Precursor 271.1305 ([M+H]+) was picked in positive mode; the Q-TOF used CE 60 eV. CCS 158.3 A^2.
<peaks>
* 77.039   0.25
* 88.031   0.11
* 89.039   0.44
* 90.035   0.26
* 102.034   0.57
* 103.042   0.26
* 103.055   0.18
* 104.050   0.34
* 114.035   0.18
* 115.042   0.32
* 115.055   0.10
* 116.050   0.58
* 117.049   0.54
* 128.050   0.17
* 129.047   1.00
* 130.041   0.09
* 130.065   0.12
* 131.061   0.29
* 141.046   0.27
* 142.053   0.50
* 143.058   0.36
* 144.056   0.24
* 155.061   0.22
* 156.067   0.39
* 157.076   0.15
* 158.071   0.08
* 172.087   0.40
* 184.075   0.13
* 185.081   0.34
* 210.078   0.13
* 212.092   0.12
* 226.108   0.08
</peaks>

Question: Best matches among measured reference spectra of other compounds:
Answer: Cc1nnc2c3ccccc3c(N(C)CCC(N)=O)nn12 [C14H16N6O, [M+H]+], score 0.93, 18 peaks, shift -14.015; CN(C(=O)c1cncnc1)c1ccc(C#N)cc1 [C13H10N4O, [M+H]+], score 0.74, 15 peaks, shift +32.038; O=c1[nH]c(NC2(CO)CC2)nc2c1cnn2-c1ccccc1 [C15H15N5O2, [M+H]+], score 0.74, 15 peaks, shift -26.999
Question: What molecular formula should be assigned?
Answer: C13H14N6O
Question: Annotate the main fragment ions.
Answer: 226.108 C12H12N5+, 212.092 C11H10N5+, 210.078 C11H8N5+, 185.081 C10H9N4+, 77.039 C6H5+
Question: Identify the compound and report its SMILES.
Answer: Cc1nnc2c3ccccc3c(N(C)CC(N)=O)nn12
